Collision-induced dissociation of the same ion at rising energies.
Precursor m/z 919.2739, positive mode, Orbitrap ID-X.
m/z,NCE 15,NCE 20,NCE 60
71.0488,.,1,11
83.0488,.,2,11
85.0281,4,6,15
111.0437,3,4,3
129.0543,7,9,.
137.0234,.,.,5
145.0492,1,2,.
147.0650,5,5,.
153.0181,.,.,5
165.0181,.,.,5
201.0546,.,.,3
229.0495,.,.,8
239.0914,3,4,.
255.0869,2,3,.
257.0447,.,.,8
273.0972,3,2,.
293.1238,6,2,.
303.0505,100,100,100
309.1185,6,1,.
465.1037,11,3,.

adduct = [M+H]+
fragments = 303.0505 C15H11O7+, 85.0281 C4H5O2+, 83.0488 C5H7O+, 71.0488 C4H7O+
formula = C39H50O25
class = Flavonoid glycosides
smiles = CC1OC(OCC2OC(Oc3c(-c4ccc(O)c(O)c4)oc4cc(O)cc(O)c4c3=O)C(OC3OC(C)C(O)C(OC4OC(CO)C(O)C(O)C4O)C3O)C(O)C2O)C(O)C(O)C1O
reported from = Monteverdia aquifolia
